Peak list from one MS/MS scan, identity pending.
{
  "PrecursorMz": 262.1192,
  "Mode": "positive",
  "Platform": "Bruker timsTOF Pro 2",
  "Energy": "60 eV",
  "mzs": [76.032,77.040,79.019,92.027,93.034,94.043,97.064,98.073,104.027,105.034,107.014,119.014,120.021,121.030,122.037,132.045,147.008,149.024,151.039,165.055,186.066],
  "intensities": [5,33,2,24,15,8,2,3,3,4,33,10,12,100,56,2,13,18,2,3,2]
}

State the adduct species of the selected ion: [M+H]+
Elemental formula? C13H15N3O3
Q: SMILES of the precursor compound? COc1cccc(C(=O)Nc2cnn(C)c2)c1OC
